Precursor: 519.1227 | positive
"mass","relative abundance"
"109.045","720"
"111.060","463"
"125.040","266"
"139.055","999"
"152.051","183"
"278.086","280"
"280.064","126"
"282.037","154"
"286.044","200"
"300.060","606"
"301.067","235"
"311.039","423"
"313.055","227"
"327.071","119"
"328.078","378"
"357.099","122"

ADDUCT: [M+H]+
NEUTRAL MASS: 518.1157
FORMULA: C27H20ClFN4O4
FRAGMENTS: 152.051 C8H7FNO+; 125.040 C7H6FO+; 109.045 C7H6F+
RDBE: 19
CLASS: Benzazepines
GROUPS: carboxylic acid, methoxy, aniline nitrogen, benzene ring, pyrimidine, aryl fluoride, aryl chloride
SMILES: COc1cc(Nc2ncc3c(n2)-c2ccc(Cl)cc2C(c2c(F)cccc2OC)=NC3)ccc1C(=O)O
NAME: Alisertib
INSTRUMENT: Orbitrap ID-X
COLLISION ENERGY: 60% (normalized)
